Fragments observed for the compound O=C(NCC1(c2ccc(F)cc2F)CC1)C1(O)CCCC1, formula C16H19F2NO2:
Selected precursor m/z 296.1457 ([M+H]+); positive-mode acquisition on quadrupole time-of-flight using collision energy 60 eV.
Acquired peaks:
Tall (over 30%)	127.0358
Medium (5 to 30%)	99.0228; 119.0294; 139.0359
Short (up to 5%)	101.0198; 146.0527; 151.0356; 152.0430
Ion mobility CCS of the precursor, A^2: 165.9
